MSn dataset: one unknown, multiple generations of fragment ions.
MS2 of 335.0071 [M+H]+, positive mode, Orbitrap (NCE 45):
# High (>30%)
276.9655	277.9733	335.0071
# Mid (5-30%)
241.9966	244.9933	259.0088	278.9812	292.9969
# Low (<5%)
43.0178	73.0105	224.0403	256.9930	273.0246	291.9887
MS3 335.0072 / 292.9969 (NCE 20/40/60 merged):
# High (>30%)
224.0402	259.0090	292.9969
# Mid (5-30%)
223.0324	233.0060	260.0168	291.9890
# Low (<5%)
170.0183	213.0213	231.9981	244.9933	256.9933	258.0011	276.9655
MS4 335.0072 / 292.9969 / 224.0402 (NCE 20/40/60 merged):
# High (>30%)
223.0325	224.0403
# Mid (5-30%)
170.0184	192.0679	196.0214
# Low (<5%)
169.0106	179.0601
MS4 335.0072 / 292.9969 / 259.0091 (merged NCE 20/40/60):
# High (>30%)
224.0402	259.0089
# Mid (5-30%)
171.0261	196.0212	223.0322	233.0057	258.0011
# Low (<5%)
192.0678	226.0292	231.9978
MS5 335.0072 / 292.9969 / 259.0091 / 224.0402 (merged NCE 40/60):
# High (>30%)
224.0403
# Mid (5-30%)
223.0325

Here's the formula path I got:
C15H12ClN2OS2+, minus C2H2O gives C13H10ClN2S2+, minus H2S gives C13H8ClN2S+, minus Cl gives C13H8N2S+
- Identify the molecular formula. C15H11ClN2OS2
- In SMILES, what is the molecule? CC(=O)CSc1ncnc2scc(-c3ccc(Cl)cc3)c12
